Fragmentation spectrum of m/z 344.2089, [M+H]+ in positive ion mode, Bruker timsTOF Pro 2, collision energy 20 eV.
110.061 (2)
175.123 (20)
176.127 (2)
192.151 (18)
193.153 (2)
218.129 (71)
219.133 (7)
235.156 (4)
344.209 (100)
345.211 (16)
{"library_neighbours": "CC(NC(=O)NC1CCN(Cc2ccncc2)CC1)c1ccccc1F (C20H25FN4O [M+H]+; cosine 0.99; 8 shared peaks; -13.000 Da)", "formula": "C18H25N5O2", "precursor_ion": "C18H26N5O2+", "name": "3-[(3,5-dimethyl-1,2-oxazol-4-yl)methyl]-1-{1-[(pyridin-4-yl)methyl]piperidin-4-yl}urea", "smiles": "Cc1noc(C)c1CNC(=O)NC1CCN(Cc2ccncc2)CC1"}
